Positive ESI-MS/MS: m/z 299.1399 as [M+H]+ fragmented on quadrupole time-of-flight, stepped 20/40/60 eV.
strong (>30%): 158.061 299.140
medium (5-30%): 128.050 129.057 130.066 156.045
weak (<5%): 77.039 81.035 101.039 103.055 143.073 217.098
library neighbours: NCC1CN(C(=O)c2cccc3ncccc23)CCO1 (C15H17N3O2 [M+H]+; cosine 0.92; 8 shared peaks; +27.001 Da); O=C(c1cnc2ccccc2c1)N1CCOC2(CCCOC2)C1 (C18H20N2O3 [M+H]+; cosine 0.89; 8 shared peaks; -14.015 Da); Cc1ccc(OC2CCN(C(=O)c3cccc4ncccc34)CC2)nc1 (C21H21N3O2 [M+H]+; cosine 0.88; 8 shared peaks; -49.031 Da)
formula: C17H18N2O3
precursor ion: C17H19N2O3+
fragments: 217.098 C12H13N2O2+, 158.061 C10H8NO+, 156.045 C10H6NO+, 130.066 C9H8N+, 129.057 C9H7N+, 128.050 C9H6N+, 81.035 C5H5O+
diagnostic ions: 77.039 = phenyl
rdbe: 10
smiles: O=C(c1cnc2ccccc2c1)N1CCOCC12CCOC2
